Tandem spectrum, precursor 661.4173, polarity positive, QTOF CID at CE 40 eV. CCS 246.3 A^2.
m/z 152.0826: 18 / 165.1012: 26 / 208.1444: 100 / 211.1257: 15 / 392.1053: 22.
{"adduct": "[2M+H]+", "formula": "C18H26N4O2", "fragments": "208.1444 C11H18N3O+; 165.1012 C9H13N2O+; 152.0826 C7H10N3O+", "smiles": "CC(C)(C)n1ncc(C(=O)N2CCOCC2c2cccn2C)c1C"}
